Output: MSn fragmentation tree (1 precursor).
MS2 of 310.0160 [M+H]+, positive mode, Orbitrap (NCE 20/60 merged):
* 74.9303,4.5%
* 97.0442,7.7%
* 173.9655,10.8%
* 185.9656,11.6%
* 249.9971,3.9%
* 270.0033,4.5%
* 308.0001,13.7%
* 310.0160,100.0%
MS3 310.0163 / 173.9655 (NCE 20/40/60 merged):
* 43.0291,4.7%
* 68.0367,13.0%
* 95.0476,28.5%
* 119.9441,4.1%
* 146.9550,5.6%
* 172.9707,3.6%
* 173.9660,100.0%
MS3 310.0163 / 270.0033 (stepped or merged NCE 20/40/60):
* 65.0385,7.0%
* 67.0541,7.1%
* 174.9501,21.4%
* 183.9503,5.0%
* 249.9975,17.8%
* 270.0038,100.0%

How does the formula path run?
C10H12BrF3N3+, minus C6H7F3 gives C4H5BrN3+
C10H12BrF3N3+, minus F2H2 gives C10H10BrFN3+
Question: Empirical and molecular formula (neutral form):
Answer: C10H11BrF3N3
Question: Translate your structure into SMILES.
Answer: FC(F)(F)C1CCN(c2ncc(Br)cn2)CC1
